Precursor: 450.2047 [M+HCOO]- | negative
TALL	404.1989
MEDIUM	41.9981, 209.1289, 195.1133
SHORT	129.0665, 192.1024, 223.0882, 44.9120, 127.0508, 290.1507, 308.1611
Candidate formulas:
C21H28FN3O4 (+0.3 ppm), C21H34ClF2NS (-0.9 ppm), C17H33ClN5O2P (+1.1 ppm), C13H32FN5O6S (+1.9 ppm), C14H25F6N7 (-2.6 ppm); 41 CHNOPSFCl formulas within 5 ppm
Predicted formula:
C21H28FN3O4
Fragment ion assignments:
404.1989 C21H27FN3O4-, 209.1289 C11H17N2O2-, 195.1133 C10H15N2O2-, 192.1024 C11H14NO2-, 129.0665 C5H9N2O2-, 41.9981 CNO-
Putative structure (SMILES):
CC1CC(C)CC2(C1)NC(=O)N(CC(=O)NC(C)C(O)c1ccc(F)cc1)C2=O
Instrument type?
Orbitrap ID-X, MSn scans merged into one pseudo-MS2
CE:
NCE 15/20/40/60 merged
